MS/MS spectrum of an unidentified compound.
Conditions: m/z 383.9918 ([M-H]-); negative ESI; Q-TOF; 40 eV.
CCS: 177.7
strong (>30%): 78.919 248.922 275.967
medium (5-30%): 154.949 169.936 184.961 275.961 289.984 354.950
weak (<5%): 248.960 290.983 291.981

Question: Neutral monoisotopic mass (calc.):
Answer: 384.9983
Question: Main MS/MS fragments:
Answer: 354.950 C13H10BrNO4S-, 248.922 C7H6BrO3S-, 169.936 C6H3BrO-, 154.949 C6H4Br-, 78.919 Br-
Question: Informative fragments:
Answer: 78.919 = bromide
Question: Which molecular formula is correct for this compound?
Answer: C15H16BrNO4S
Question: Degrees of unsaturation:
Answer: 8
Question: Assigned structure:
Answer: c1cccc(OCC)c1NS(=O)(=O)c1ccc(Br)c(OC)c1
Question: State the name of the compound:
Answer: 4-bromo-N-(2-ethoxyphenyl)-3-methoxybenzene-1-sulfonamide
